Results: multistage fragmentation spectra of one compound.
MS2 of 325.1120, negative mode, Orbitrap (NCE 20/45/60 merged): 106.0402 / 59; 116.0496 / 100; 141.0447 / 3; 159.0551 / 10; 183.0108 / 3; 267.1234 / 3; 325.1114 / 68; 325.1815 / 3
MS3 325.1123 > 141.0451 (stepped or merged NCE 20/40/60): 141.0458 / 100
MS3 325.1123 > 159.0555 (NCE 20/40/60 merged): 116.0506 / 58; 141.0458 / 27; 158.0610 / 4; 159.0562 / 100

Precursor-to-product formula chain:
C17H17N4OS- -(C8H12N2OS)-> C9H5N2-
C17H17N4OS- -(C8H10N2S)-> C9H7N2O-
{"adduct": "[M-H]-", "formula": "C17H18N4OS", "smiles": "O=C(NC1CCN(c2nccs2)CC1)c1ccc2cc[nH]c2c1"}
